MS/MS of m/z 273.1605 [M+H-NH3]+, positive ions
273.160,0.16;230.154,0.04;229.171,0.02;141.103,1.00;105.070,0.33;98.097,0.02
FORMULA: C16H23N3O2
PRECURSOR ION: C16H21N2O2+
SMILES: C1CCCC(CNC(N)=O)N1C(=O)Cc1cccc(C)c1
INSTRUMENT: Bruker timsTOF Pro 2
COLLISION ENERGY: 20 eV
CCS: 161.5
